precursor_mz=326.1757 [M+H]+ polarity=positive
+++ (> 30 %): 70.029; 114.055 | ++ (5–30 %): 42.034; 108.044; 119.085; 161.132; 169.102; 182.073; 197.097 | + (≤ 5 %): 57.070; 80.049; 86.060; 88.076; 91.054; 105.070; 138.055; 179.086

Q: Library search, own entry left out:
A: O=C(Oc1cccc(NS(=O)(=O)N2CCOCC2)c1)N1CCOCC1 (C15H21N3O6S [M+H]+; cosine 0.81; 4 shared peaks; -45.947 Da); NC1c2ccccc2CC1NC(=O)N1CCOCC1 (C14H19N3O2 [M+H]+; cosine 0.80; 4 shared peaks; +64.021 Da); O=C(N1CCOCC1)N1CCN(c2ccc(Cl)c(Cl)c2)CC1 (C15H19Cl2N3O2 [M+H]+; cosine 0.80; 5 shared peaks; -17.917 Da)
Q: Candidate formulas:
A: C15H26F3NOS (-0.9 ppm), C17H24FNO4 (-1.6 ppm), C20H23NO3 (+1.9 ppm), C12H27N3O5S (+3.9 ppm); 13 CHNOPSFCl formulas within 5 ppm
Q: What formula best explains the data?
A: C20H23NO3
Q: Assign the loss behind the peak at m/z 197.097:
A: C6H11NO2
Q: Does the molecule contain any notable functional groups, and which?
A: amide; phenol; benzene ring; morpholine
Q: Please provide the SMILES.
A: Cc1ccc(C(CC(=O)N2CCOCC2)c2ccccc2)c(O)c1
Q: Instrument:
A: Orbitrap ID-X
Q: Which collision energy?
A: NCE 60
